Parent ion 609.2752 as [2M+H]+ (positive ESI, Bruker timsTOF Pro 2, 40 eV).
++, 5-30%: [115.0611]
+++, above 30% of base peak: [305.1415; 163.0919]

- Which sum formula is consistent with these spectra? C15H17FN4O2
- Any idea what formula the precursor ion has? C30H35F2N8O4+
- Best-matching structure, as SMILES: c1(=O)[nH]nc(CNC(=O)C2(c3ccc(F)cc3)CCCC2)[nH]1
